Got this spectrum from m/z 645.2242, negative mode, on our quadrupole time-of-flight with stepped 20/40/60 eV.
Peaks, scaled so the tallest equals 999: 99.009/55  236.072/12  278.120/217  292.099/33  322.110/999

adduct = [2M-H]-
formula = C19H17NO4
precursor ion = C38H33N2O8-
fragments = 322.110 C19H16NO4-; 278.120 C18H16NO2-; 99.009 C4H3O3-
smiles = O=C(O)C1CC(=O)N(c2cccc(-c3ccc4c(c3)CCO4)c2)C1
name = 1-[3-(2,3-dihydro-1-benzofuran-5-yl)phenyl]-5-oxopyrrolidine-3-carboxylic acid
